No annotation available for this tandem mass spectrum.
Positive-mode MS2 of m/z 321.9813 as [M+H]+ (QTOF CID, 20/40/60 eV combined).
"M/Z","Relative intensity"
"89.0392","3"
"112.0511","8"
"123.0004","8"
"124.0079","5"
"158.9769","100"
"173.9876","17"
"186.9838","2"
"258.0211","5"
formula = C10H9Cl2N3O3S
smiles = Cc1nc(NS(=O)(=O)Cc2ccc(Cl)cc2Cl)no1
